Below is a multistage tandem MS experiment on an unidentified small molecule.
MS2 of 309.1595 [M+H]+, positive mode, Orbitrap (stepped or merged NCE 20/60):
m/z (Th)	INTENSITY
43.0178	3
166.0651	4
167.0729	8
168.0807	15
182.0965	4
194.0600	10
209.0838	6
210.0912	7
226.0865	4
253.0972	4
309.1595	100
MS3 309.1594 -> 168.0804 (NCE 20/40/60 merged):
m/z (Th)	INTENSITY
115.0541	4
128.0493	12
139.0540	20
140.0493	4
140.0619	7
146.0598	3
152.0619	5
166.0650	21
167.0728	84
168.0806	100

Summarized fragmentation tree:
C19H21N2O2+ -(C7H11NO2)-> C12H10N+
{"formula": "C19H20N2O2", "smiles": "CCCCNC(=O)c1cc(-c2ccc(C)o2)nc2ccccc12"}
